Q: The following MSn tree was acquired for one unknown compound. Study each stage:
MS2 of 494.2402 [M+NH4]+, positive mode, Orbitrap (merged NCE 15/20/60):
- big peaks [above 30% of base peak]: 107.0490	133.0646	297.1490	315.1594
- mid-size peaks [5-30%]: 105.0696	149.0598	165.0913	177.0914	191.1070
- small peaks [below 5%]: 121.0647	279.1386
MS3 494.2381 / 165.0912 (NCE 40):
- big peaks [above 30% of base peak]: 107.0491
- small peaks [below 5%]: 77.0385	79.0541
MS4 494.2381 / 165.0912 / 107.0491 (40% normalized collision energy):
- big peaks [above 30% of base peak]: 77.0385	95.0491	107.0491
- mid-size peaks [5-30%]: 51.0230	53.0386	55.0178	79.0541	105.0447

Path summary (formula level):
C25H36NO9+, minus C15H23NO7 gives C10H13O2+, minus C3H6O gives C7H7O+
- Empirical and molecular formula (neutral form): C25H32O9
- NP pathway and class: Shikimates and Phenylpropanoids; Diarylheptanoids; Linear diarylheptanoids
- Structure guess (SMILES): O=C(CCc1ccc(O)cc1)CC(CCc1ccc(O)cc1)OC1OC(CO)C(O)C(O)C1O
- Chemical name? 1,7-bis(4-hydroxyphenyl)-5-[(2R,3R,4S,5S,6R)-3,4,5-trihydroxy-6-(hydroxymethyl)oxan-2-yl]oxyheptan-3-one
- Family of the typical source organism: Betulaceae
